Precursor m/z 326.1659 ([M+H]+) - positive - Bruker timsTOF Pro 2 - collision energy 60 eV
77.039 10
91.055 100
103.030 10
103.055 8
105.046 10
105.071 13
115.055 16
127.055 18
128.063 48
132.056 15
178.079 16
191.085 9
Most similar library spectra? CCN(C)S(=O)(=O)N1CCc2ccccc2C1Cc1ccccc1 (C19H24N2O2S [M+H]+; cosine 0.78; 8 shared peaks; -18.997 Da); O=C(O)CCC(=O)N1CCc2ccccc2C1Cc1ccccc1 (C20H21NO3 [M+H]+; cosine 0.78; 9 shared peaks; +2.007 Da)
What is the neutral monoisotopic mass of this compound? 325.1579
Composition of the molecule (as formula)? C22H19N3
Which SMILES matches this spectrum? c1(C#N)cccnc1N1CCc2ccccc2C1Cc1ccccc1
